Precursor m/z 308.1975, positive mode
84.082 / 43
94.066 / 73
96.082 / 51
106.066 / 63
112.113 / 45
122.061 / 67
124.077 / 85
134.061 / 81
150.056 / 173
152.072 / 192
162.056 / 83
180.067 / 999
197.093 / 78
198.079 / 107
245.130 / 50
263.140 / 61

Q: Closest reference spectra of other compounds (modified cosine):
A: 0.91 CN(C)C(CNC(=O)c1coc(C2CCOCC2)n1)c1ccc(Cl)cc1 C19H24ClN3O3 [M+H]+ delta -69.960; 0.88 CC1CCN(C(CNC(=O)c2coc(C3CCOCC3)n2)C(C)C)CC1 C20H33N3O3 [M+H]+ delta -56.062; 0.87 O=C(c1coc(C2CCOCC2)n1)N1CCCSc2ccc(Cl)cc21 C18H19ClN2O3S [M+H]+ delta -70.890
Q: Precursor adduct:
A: [M+H]+
Q: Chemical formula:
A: C16H25N3O3
Q: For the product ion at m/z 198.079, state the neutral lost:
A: C4H16NO2
Q: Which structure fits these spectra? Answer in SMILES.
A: CN(C)C1(CNC(=O)c2coc(C3CCOCC3)n2)CCC1
Q: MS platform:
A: Bruker timsTOF Pro 2
Q: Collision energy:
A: 40 eV
Q: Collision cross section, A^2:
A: 181.5
